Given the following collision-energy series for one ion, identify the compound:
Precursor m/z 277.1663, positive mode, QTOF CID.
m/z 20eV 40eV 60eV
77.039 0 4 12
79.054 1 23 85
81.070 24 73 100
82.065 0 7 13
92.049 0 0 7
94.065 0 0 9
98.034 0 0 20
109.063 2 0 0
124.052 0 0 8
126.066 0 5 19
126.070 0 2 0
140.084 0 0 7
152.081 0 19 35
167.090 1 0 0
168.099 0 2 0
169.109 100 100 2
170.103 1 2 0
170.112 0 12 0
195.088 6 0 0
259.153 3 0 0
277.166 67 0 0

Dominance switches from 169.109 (C7H13N4O+) to 81.070 (C6H9+) across the collision energy range.
adduct: [M+H]+
formula: C14H20N4O2
name: 5-{1-[(1R,3r,5S)-bicyclo[3.1.0]hexane-3-carbonyl]piperidin-4-yl}-2,3-dihydro-1H-1,2,4-triazol-3-one
smiles: N1(C(=O)C2CC3CC3C2)CCC(c2nc(=O)[nH][nH]2)CC1
